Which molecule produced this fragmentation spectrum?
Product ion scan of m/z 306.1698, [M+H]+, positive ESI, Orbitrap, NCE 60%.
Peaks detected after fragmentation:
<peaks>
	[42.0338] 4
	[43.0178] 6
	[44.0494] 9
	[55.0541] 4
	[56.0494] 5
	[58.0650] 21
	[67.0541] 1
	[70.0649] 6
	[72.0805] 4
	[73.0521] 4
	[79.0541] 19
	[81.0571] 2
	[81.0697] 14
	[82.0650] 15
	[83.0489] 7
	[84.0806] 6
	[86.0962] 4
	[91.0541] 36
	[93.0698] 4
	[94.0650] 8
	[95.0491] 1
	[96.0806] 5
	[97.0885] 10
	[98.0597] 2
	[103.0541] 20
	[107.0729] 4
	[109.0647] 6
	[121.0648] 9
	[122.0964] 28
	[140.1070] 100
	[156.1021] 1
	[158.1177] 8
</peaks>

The [M+H]+ assignment implies a neutral mass of 306.1698 - 1.0073 = 305.1625 Da.
Of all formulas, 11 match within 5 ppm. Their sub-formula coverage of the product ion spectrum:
C15H25F2NOS +0.1 ppm, 92%
C17H23NO4 -0.6 ppm, 100%
C11H24N5O3P +2.8 ppm, 95%
C10H23N7O2S -2.9 ppm, 95%
C10H20FN7O3 +4.4 ppm, 95%
In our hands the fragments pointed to C17H23NO4: -0.6 ppm, RDBE 7.
Fragment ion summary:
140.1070 C8H14NO+, loss of C9H10O3
122.0964 C8H12N+, loss of C9H12O4
103.0541 C8H7+, loss of C9H17NO4
91.0541 C7H7+, loss of C10H17NO4; benzyl/tropylium
82.0650 C5H8N+, loss of C12H16O4
79.0541 C6H7+, loss of C11H17NO4
58.0650 C3H8N+, loss of C14H16O4
Identified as anisodamine (C17H23NO4); SMILES: CN1C2CC(OC(=O)C(CO)c3ccccc3)CC1C(O)C2
Structural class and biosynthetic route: Alkaloids > Ornithine alkaloids > Tropane alkaloids
In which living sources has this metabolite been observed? Hyoscyamus albus, Anisodus tanguticus and others
